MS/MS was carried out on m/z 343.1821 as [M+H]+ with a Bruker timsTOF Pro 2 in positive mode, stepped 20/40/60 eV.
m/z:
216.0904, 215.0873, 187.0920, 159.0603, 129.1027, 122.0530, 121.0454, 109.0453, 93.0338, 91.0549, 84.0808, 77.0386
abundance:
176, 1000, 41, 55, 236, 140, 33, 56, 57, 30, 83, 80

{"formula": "C20H23FN2O2", "smiles": "CC(NC1CCCN(C)C1=O)c1ccc(Oc2ccccc2)c(F)c1"}
